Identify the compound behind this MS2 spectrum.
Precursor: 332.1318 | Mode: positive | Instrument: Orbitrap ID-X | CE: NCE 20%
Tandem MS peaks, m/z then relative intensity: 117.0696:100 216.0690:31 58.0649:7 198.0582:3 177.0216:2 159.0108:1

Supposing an [M+H]+ ion, M works out to 332.1318 - 1.0073 = 331.1245 Da.
Accurate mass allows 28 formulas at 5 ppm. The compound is C18H21NO3S (+0.9 ppm, 9 rings plus double bonds).
Key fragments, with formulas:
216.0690 C9H14NO3S+, loss of C9H8
198.0582 C9H12NO2S+, loss of C9H10O
117.0696 C9H9+, loss of C9H13NO3S
58.0649 C3H8N+, loss of C15H14O3S
Product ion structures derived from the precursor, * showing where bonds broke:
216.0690 *N(CC=C)C(=O)CC1C=CS(=O)(=O)C1
117.0696 *C1CCc2ccccc21
58.0649 *N(*)CC=C
The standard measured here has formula C18H21NO3S and structure C=CCN(C(=O)CC1C=CS(=O)(=O)C1)C1CCc2ccccc21.
